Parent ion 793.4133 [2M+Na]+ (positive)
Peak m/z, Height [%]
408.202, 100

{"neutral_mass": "385.2114", "formula": "C20H27N5O3", "rdbe": "10", "instrument": "Bruker timsTOF Pro 2", "collision_energy": "40 eV", "ccs": "274.2"}
